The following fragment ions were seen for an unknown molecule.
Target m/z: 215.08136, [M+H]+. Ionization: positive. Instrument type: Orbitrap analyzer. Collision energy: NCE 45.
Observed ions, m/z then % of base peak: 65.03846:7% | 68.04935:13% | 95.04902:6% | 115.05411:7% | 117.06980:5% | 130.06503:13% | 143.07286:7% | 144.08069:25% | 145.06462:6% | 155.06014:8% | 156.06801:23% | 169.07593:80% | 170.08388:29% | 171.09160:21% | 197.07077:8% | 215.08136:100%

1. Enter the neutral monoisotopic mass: 214.0742
2. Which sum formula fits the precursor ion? C12H11N2O2+
3. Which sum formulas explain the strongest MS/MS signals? 170.08388 C11H10N2+; 169.07593 C11H9N2+; 156.06801 C10H8N2+
4. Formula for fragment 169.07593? C11H9N2+
5. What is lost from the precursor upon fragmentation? CH2O2 (formic acid (or H2O + CO)) to 169.07593
6. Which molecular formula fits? C12H10N2O2
7. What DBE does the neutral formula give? 9
8. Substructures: carboxylic acid; benzene ring
9. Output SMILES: Cc1ccc(-c2ccc(C(=O)O)cc2)nn1
10. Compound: 4-(6-METHYLPYRIDAZIN-3-YL)BENZOIC ACID
